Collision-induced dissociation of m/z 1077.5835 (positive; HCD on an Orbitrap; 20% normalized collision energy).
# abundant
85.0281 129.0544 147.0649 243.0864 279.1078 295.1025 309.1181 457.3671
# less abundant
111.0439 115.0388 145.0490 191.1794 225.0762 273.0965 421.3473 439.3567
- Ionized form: [M+H]+
- Candidate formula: C53H88O22
- Likely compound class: Lipids and lipid-like molecules > Prenol lipids > Triterpenoids
- Structure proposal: CC1OC(OC2C(OC3COC(OC4CCC5(C)C(CCC6(C)C5CCC57OCC8(CCC(C)(CO)CC85)C(O)CC67C)C4(C)C)C(OC4OC(CO)C(O)C(O)C4O)C3O)OC(CO)C(O)C2O)C(O)C(O)C1O
- Substance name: ardisicrenoside A
